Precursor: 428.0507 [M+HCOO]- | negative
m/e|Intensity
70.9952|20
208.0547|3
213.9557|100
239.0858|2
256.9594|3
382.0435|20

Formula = C16H18ClN3O2S2
Precursor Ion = C17H19ClN3O4S2-
Smiles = CCC(=O)N1CCC(NC(=O)Cc2csc(-c3ccc(Cl)s3)n2)C1
Instrument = Bruker timsTOF Pro 2
Collision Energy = 40 eV
Ccs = 205.2
